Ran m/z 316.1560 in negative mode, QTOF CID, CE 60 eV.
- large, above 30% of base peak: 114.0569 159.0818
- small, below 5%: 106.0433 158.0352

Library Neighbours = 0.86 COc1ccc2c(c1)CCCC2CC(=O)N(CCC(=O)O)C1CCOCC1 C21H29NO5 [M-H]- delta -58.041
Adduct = [M-H]-
Candidate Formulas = C18H23NO4 (+1.8 ppm), C15H24FNO5 (-1.8 ppm), C11H20F5N5 (-1.9 ppm); 26 CHNOPSFCl formulas within 10 ppm
Formula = C18H23NO4
Precursor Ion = C18H22NO4-
Fragments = 159.0818 C11H11O-, 114.0569 C5H8NO2-
Groups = carboxylic acid, amide, methoxy, benzene ring, pyrrolidine
Smiles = OC(=O)C1CCN(C(=O)CC2CCCc3cc(OC)ccc32)C1
